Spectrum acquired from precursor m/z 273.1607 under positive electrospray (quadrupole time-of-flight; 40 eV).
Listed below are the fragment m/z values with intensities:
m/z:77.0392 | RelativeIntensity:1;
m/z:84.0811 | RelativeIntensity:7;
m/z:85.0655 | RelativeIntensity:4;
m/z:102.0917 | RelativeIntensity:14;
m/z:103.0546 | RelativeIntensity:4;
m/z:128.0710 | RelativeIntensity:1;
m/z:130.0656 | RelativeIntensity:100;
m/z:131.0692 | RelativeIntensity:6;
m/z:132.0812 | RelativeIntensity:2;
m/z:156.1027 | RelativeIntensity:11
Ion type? [M+H]+
Which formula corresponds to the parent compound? C16H20N2O2
Unsaturation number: 8
Does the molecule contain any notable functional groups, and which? amide; alcohol; benzene ring; indole; pyrrolidine
Canonical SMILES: O=C(CCn1ccc2ccccc21)N1CCCC1CO
